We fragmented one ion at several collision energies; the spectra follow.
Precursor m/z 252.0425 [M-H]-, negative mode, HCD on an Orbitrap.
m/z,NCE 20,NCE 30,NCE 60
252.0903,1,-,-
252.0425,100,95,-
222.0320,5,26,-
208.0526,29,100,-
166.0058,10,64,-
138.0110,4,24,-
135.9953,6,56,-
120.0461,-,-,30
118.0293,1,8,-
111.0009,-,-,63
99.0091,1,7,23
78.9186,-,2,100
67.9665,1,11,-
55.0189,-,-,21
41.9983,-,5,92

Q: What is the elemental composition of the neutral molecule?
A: C12H12ClNO3
Q: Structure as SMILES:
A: O=C(O)C1CC(=O)N(Cc2ccc(Cl)cc2)C1
